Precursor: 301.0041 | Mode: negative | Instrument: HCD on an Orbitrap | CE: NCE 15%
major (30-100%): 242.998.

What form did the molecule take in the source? [M-H]-. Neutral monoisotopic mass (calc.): 302.0113. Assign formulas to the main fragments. 242.998 C11H9Cl2O2-. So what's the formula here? C13H12Cl2O4. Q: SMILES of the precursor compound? C=C(CC)C(=O)c1ccc(OCC(=O)O)c(Cl)c1Cl. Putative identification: Ethacrynic acid.
